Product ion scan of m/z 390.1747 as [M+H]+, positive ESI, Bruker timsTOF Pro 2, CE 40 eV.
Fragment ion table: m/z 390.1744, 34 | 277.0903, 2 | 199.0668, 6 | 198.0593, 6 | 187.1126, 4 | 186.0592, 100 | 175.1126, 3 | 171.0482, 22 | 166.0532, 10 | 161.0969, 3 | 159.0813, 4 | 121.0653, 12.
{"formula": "C19H21F2N5O2", "smiles": "n1nc2ccc(NCC3(c4ccc(OC)cc4)CCOCC3)nn2c1C(F)F"}
